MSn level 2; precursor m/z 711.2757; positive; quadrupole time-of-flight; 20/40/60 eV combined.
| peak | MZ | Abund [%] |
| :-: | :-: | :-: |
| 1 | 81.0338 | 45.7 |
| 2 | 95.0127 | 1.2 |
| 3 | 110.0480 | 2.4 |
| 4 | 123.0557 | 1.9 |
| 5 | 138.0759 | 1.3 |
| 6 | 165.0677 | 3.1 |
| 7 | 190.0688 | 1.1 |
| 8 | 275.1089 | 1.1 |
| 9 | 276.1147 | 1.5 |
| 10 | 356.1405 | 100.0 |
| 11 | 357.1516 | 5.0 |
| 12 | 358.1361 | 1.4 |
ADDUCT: [2M+H]+
FORMULA: C19H18FN3O3
PRECURSOR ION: C38H37F2N6O6+
FRAGMENTS: 356.1405 C19H19FN3O3+, 81.0338 C5H5O+
SMILES: CCCn1nc(C(=O)N(Cc2ccco2)c2ccccc2F)ccc1=O
NAME: N-(2-fluorophenyl)-N-[(furan-2-yl)methyl]-6-oxo-1-propyl-1,6-dihydropyridazine-3-carboxamide
